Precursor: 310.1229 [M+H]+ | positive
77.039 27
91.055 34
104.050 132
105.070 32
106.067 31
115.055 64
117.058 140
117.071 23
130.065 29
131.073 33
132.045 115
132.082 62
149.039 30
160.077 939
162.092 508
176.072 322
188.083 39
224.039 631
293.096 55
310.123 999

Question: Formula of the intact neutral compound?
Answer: C14H19N3O3S
Question: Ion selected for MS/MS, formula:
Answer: C14H20N3O3S+
Question: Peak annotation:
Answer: 224.039 C10H10NO3S+; 162.092 C10H12NO+; 160.077 C10H10NO+; 117.058 C8H7N+; 104.050 C7H6N+
Question: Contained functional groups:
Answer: lactam, primary amine, sulfonamide, benzene ring, pyrrolidine
Question: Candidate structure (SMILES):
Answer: NC1CCN(S(=O)(=O)c2ccc(N3CCCC3=O)cc2)C1
Question: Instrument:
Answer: Bruker timsTOF Pro 2
Question: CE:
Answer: stepped 20/40/60 eV
Question: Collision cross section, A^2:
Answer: 178.7
